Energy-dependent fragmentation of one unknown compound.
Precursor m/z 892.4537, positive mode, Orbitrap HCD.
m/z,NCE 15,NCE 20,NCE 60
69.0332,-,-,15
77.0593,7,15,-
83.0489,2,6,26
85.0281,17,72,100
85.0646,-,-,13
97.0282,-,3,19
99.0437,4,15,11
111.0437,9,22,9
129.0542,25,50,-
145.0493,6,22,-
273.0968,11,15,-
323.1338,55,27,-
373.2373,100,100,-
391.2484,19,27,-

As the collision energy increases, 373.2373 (C23H33O4+) gives way to 85.0281 (C4H5O2+) as the dominant ion.
1. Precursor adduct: [M+NH4]+
2. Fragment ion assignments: 391.2484 C23H35O5+; 373.2373 C23H33O4+; 145.0493 C6H9O4+; 129.0542 C6H9O3+; 99.0437 C5H7O2+; 97.0282 C5H5O2+; 85.0281 C4H5O2+; 77.0593 C3H9O2+
3. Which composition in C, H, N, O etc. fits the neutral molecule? C42H66O19
4. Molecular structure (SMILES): COC1C(O)C(OC2CCC3(C)C(CCC45CCC6C7(COC(=O)C7)OC4(O)C6(C)CCC35)C2)OC(C)C1OC1OC(CO)C(OC2OC(CO)C(O)C(O)C2O)C(O)C1O
